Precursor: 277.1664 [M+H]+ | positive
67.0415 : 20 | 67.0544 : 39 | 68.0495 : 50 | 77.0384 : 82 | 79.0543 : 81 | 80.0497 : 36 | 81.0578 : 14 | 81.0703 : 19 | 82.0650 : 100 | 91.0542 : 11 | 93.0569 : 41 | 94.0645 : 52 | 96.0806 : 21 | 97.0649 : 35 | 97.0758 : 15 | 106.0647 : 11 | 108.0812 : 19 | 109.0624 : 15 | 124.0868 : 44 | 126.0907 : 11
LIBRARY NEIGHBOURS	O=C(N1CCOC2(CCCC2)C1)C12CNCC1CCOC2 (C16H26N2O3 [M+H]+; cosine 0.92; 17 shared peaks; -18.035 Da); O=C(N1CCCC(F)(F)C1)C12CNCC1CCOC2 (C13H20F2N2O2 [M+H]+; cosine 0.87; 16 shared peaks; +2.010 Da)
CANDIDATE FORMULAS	C14H20N4O2 (+1.8 ppm), C11H21FN4O3 (-2.3 ppm), C13H24O6 (+6.6 ppm); 8 CHNOPSFCl formulas within 10 ppm
FORMULA	C14H20N4O2
FRAGMENTS	82.0650 C5H8N+, 79.0543 C6H7+, 77.0384 C6H5+
NAME	rac-(3aR,7aR)-N-(2-ethylpyrimidin-5-yl)-octahydropyrano[3,4-c]pyrrole-3a-carboxamide
SMILES	CCc1ncc(NC(=O)C23CNCC2CCOC3)cn1
INSTRUMENT	Bruker timsTOF Pro 2
COLLISION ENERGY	60 eV
CCS	174.7
